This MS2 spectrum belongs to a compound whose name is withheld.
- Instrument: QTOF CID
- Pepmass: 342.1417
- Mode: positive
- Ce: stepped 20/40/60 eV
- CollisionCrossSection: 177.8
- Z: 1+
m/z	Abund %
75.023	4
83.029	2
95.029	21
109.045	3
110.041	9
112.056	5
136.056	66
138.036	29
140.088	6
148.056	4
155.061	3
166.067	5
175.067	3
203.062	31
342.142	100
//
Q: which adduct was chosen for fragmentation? [M+H]+
Neutral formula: C19H17F2N3O
List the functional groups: amide; benzene ring; pyrazole; aryl fluoride
Proposed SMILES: CCN(C(=O)c1cnn(-c2ccccc2F)c1C)c1cccc(F)c1
